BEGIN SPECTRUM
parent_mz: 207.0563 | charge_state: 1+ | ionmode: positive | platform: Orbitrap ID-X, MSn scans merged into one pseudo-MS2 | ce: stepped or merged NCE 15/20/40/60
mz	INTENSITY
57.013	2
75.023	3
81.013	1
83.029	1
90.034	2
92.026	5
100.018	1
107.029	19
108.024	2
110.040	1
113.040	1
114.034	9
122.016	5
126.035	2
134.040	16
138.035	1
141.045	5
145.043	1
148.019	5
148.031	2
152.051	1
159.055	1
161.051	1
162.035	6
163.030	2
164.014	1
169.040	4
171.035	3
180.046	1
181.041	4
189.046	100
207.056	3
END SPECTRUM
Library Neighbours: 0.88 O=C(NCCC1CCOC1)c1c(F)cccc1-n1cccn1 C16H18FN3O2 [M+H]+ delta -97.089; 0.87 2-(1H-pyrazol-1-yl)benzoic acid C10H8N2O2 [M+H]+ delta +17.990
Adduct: [M+H]+
Neutral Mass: 206.0492
Formula: C10H7FN2O2
Precursor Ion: C10H8FN2O2+
Fragments: 189.046 C10H6FN2O+, 141.045 C9H5N2+, 122.016 C7H3FO+, 107.029 C7H4F+, 92.026 C6H4O+
Groups: carboxylic acid; benzene ring; pyrazole; aryl fluoride
Smiles: O=C(O)c1c(F)cccc1-n1cccn1
